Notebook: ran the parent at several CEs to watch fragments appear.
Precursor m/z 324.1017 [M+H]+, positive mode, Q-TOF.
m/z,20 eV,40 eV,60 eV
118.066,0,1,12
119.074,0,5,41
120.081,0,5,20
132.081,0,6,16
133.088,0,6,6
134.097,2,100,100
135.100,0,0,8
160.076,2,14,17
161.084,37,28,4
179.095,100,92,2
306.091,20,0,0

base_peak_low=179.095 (C10H13NO2+); base_peak_high=134.097 (C9H12N+)
1. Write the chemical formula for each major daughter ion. 306.091 C14H16N3O3S+; 179.095 C10H13NO2+; 161.084 C10H11NO+; 160.076 C10H10NO+; 134.097 C9H12N+; 132.081 C9H10N+; 119.074 C8H9N+; 118.066 C8H8N+
2. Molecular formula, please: C14H17N3O4S
3. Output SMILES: O=S(=O)(c1ccn(C)n1)N(C)c1cccc(CCC(=O)O)c1
4. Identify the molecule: 3-[3-(N-methyl-1-methyl-1H-pyrazole-3-sulfonamido)phenyl]propanoic acid
